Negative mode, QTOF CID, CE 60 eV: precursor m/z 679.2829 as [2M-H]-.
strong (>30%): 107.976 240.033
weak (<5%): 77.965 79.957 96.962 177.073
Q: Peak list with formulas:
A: 240.033 C10H10NO4S-
Q: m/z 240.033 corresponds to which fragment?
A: C10H10NO4S-
Q: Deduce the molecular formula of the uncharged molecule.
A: C16H24N2O4S
Q: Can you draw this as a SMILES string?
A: CC1CCCCN1S(=O)(=O)NCC(Cc1ccccc1)C(=O)O
